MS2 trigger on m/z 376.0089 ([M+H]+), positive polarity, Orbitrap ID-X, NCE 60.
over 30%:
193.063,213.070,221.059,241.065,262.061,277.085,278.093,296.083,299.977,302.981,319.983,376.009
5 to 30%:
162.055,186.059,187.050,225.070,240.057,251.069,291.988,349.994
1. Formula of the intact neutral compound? C16H11BrFN3O2
2. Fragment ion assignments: 319.983 C13H8BrFN3O+; 299.977 C13H7BrN3O+; 296.083 C16H11FN3O2+; 278.093 C16H12N3O2+; 277.085 C16H11N3O2+; 262.061 C15H8N3O2+; 240.057 C13H7FN3O+; 187.050 C10H7N2O2+
3. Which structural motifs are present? aniline nitrogen, benzene ring, pyrimidine, aryl fluoride, aryl bromide
4. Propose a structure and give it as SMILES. Fc1c(Br)cccc1Nc1ncnc2cc3c(cc12)OCCO3
